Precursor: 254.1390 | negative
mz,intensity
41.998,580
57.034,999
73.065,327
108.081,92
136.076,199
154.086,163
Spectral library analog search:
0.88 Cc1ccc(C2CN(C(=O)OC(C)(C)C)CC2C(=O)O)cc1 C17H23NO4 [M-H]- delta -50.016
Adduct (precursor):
[M-H]-
Neutral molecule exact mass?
255.1471
Neutral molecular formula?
C13H21NO4
Which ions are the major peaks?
154.086 C8H12NO2-; 136.076 C8H10NO-; 108.081 C7H10N-; 73.065 C4H9O-; 57.034 C3H5O-; 41.998 CNO-
Annotation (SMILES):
C=CCC1(C(=O)O)CCCN1C(=O)OC(C)(C)C
MS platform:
Orbitrap ID-X
Energy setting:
NCE 60%
